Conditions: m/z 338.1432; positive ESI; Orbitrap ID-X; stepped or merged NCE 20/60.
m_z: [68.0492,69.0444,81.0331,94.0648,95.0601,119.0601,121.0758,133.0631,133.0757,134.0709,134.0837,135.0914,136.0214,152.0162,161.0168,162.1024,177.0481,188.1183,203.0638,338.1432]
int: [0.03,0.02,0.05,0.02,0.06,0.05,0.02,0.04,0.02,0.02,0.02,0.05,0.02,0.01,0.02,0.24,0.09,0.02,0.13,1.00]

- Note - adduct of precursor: [M+H]+
- So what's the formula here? C18H19N5S
- Candidate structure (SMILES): c1ccc2c(N3CCN(c4ccnc(C5CC5)n4)CC3)nsc2c1
